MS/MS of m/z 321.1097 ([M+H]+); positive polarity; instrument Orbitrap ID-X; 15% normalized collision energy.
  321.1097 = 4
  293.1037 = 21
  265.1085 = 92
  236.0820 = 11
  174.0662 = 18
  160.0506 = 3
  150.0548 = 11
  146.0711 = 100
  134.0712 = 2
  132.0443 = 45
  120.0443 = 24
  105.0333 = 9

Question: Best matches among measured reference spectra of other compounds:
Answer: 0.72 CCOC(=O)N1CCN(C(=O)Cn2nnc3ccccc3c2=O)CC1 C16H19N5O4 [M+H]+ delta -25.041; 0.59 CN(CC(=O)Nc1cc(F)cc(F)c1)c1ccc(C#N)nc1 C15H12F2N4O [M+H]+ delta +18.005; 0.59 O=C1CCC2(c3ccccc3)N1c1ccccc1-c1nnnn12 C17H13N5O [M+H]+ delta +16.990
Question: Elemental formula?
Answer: C16H12N6O2
Question: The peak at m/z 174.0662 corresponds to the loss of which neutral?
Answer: C7H5N3O
Question: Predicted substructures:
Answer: amide; benzene ring; imidazole
Question: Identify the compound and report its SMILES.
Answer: O=C(Cn1nnc2ccccc2c1=O)Nc1nc2ccccc2[nH]1
Question: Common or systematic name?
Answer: N-(1H-benzimidazol-2-yl)-2-(4-oxo-1,2,3-benzotriazin-3(4H)-yl)acetamide
